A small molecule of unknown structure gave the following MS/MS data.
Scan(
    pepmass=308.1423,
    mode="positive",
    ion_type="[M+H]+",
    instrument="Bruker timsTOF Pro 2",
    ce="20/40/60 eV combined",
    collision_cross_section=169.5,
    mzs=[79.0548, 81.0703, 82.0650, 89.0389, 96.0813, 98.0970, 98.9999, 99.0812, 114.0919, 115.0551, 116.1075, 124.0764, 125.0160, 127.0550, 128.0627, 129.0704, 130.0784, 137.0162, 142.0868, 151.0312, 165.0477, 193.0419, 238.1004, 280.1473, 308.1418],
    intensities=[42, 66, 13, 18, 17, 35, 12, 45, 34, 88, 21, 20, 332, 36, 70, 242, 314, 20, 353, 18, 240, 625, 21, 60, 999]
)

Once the [M+H]+ adduct is accounted for, M = 308.1423 - 1.0073 = 307.1350 Da.
Of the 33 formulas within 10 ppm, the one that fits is C17H22ClNO2 (+3.6 ppm, RDBE 7).
Explained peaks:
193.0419 C11H10ClO+, loss of C6H13NO
142.0868 C7H12NO2+, loss of C10H11Cl
130.0784 C10H10+, loss of C7H13ClNO2
129.0704 C10H9+, loss of C7H14ClNO2
125.0160 C7H6Cl+, loss of C10H17NO2; chlorobenzyl
Bond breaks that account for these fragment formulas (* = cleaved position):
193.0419 *C(=O)C1(Cc2cccc(Cl)c2)CC1
142.0868 *C(=O)N1CCC(CO)CC1
130.0784 *c1cccc(CC2(*)CC2)c1
129.0704 *c1cccc(CC2(*)CC2)c1
So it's Clc1cccc(CC2(C(=O)N3CCC(CO)CC3)CC2)c1, which fits C17H22ClNO2.
